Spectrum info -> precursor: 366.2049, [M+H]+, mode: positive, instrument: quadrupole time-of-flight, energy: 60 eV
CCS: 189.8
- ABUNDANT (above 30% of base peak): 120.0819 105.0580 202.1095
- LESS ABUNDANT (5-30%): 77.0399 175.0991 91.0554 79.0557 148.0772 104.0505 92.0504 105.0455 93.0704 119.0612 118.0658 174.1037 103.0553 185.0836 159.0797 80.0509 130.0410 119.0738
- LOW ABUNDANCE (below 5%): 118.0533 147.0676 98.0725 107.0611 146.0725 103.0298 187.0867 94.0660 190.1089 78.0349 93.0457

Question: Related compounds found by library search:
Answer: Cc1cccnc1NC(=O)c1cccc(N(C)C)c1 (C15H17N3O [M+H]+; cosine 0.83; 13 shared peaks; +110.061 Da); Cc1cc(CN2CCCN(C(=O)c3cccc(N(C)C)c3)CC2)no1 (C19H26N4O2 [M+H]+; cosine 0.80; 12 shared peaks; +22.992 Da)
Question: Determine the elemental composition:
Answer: C19H23N7O
Question: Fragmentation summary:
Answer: 202.1095 C10H12N5+; 175.0991 C9H11N4+; 148.0772 C9H10NO+; 120.0819 C8H10N+; 105.0580 C7H7N+; 91.0554 C7H7+; 79.0557 C6H7+; 77.0399 C6H5+
Question: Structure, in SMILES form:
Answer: [nH]1cc2c(n1)C(c1nnc(CC)[nH]1)CN(C(=O)c1cccc(N(C)C)c1)C2
